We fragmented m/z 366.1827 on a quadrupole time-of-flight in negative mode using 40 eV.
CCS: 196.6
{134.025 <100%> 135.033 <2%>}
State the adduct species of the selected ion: [M-H]-. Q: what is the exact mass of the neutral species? 367.1896. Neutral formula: C21H25N3O3. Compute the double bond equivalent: 11. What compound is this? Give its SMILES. O=C(CN1CCCCCCC1=O)Nc1cccc(OCc2ccccn2)c1. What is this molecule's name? 2-(2-oxoazocan-1-yl)-N-{3-[(pyridin-2-yl)methoxy]phenyl}acetamide.
